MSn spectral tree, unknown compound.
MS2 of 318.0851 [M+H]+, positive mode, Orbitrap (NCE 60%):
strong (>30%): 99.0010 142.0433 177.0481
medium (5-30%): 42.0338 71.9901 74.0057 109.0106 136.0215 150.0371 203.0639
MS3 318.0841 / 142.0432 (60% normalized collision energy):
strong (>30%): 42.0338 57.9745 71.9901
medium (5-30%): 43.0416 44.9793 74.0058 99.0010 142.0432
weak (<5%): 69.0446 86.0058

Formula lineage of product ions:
C14H16N5S2+, minus C9H8N2S gives C5H8N3S+
formula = C14H15N5S2
smiles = Cc1nnc(N2CCN(c3nsc4ccccc34)CC2)s1
